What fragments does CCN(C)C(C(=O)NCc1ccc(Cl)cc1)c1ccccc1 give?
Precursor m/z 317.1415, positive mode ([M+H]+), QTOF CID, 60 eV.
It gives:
strong (>30%): 120.082 [C8H10N+] 125.016 [C7H6Cl+] 148.113 [C10H14N+]
medium (5-30%): 89.039 [C7H5+] 91.055 [C7H7+] 99.000 140.027 [C7H7ClN+] 165.071 166.078
weak (<5%): 77.039 [C6H5+] 117.058 [C8H7N+]
CCS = 176.9
